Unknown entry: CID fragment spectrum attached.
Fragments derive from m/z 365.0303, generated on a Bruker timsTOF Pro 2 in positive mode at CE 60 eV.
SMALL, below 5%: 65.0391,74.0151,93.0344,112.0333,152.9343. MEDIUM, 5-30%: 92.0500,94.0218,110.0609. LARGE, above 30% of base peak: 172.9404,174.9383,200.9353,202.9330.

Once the [M+H]+ adduct is accounted for, M = 365.0303 - 1.0073 = 364.0230 Da.
Elemental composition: C16H14BrFN2O2, +2.1 ppm, RDBE 10.
Interpretation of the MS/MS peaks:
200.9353 C7H3BrFO+, loss of C9H12N2O
172.9404 C6H3BrF+, loss of C10H12N2O2
94.0218 C6H3F+, loss of C10H12BrN2O2
92.0500 C6H6N+, loss of C10H9BrFNO2
Structure: CCC(=O)Nc1cccc(NC(=O)c2ccc(F)cc2Br)c1 (C16H14BrFN2O2).
